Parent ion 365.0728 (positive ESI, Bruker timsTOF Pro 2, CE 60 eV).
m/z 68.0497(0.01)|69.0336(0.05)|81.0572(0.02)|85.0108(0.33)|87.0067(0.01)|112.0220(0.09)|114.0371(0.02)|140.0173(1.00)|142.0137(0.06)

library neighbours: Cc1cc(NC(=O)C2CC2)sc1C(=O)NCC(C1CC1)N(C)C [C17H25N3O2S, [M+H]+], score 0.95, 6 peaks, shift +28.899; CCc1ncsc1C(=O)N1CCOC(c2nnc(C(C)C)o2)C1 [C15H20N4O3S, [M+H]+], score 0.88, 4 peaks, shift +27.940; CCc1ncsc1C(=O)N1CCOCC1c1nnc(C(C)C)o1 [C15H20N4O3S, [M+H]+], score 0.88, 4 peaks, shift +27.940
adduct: [M+H]+
neutral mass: 364.0648
candidate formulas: C24H13O2P (+0.6 ppm), C17H17ClN2O3S (+1.9 ppm), C13H23Cl2FO4S (-6.3 ppm); 154 CHNOPSFCl formulas within 10 ppm
formula: C17H17ClN2O3S
fragments: 140.0173 C6H6NOS+; 112.0220 C5H6NS+; 69.0336 C4H5O+
smiles: COc1ccc(Cl)cc1NC(=O)c1sc(NC(=O)C2CC2)cc1C
name: N-(5-chloro-2-methoxyphenyl)-5-cyclopropaneamido-3-methylthiophene-2-carboxamide
